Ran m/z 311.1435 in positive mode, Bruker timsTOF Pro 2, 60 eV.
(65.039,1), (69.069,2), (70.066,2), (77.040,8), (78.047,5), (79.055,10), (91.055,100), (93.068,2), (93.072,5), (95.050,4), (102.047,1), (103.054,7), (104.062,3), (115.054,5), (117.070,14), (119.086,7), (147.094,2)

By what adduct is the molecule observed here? [M+H]+
Neutral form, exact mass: 310.1351
Elemental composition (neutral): C15H22N2O3S
Major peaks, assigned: 117.070 C9H9+, 91.055 C7H7+, 79.055 C6H7+
Which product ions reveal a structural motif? 91.055 = benzyl/tropylium; 77.040 = phenyl
Functional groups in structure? amide; sulfonamide; benzene ring
Structure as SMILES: CC(C)c1ccc(S(=O)(=O)NC2(CC(N)=O)CCC2)cc1
